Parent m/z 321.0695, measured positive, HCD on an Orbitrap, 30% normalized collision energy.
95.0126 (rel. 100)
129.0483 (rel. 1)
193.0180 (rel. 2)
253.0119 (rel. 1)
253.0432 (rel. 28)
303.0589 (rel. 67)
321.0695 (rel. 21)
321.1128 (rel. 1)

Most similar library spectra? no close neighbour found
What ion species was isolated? [M+H]+
Formula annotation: C18H12N2O2S
Present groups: amide; benzene ring; furan; thiazole
Please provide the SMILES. c1coc(C(=O)Nc2ccccc2-c2nc3ccccc3s2)c1
